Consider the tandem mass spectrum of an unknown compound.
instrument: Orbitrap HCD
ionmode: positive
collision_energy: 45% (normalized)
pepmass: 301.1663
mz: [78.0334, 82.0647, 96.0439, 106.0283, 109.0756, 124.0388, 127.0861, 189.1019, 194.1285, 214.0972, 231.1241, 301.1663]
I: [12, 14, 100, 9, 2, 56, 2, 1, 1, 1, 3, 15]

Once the [M+H]+ adduct is accounted for, M = 301.1663 - 1.0073 = 300.1590 Da.
For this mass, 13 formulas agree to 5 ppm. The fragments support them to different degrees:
C16H20N4O2 +1.3 ppm, 100%
C13H21FN4O3 -2.5 ppm, 97%
C11H21ClN8 +4.2 ppm, 45%
C14H25N2O3P -4.2 ppm, 97%
C15H25ClN2O2 -4.8 ppm, 92%
Result: C16H20N4O2 explains the most MS/MS signal at +1.3 ppm, RDBE 9.
Formulas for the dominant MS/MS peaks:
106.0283 C6H4NO+, loss of C10H17N3O
96.0439 C5H6NO+, loss of C11H15N3O
82.0647 C5H8N+, loss of C11H13N3O2
78.0334 C5H4N+, loss of C11H17N3O2
Here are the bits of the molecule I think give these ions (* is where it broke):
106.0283 *C(=O)c1ccccn1
82.0647 *C1CCN(*)CC1
78.0334 *c1ccccn1
Everything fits CC(C)c1nnc(C2CCN(C(=O)c3ccccn3)CC2)o1, a C16H20N4O2 molecule.
